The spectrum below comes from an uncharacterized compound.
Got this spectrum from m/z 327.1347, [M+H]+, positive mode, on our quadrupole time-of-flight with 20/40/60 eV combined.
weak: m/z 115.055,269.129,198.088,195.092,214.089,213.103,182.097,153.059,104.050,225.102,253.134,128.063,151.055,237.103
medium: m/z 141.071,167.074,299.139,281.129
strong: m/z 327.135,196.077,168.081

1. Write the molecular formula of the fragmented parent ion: C18H19N2O4+
2. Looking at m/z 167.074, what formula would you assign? C12H9N+
3. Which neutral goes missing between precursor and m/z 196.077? C5H9NO3
4. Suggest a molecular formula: C18H18N2O4
5. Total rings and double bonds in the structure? 11
6. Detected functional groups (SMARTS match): carboxylic acid, amide, benzene ring, pyridine
7. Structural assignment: Cc1nc(-c2ccccc2)ccc1C(=O)NC1CCOC1C(=O)O
